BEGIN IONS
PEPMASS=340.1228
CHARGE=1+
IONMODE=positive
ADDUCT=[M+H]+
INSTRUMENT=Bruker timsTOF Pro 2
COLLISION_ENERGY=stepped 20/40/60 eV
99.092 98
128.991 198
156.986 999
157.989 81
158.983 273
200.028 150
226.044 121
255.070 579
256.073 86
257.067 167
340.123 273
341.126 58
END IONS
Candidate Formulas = C18H23Cl2NO (-0.4 ppm), C16H19ClFN3O2 (+1.6 ppm), C15H24Cl2FNO2 (-3.8 ppm); 63 CHNOPSFCl formulas within 10 ppm
Formula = C16H19ClFN3O2
Fragments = 255.070 C12H13ClFN2O+; 226.044 C11H10ClFNO+; 200.028 C9H8ClFNO+; 156.986 C7H3ClFO+; 128.991 C6H3ClF+; 99.092 C5H11N2+
Smiles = O=C(CN1CCN(C(=O)c2cc(Cl)ccc2F)CC1)NC1CC1
